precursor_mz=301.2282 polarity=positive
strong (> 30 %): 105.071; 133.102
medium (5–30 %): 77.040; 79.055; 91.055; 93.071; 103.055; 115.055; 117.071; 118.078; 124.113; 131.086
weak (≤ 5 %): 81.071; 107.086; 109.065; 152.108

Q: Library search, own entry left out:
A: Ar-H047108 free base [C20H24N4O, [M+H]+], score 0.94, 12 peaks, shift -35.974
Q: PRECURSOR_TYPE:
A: [M+H]+
Q: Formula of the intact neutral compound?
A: C19H28N2O
Q: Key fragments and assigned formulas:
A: 133.102 C10H13+, 105.071 C8H9+, 91.055 C7H7+
Q: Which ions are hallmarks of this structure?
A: 91.055 = benzyl/tropylium, 77.040 = phenyl
Q: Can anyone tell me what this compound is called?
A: 2-{8-azabicyclo[3.2.1]octan-3-yl}-N-[(2,4,6-trimethylphenyl)methyl]acetamide
Q: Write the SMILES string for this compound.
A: C(=O)(CC1CC2CCC(C1)N2)NCc1c(C)cc(C)cc1C
Q: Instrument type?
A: Bruker timsTOF Pro 2
Q: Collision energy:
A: 60 eV
Q: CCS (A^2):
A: 183.4
